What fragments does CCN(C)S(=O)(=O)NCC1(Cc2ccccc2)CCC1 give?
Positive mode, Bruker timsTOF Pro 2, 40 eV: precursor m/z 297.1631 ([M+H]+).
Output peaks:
79.0550  25 | 81.0705  58 | 91.0549  999 | 93.9964  48 | 106.0660  21 | 115.0547  22 | 117.0705  84 | 122.0276  158 | 139.0541  23
Ion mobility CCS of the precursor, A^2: 164.0
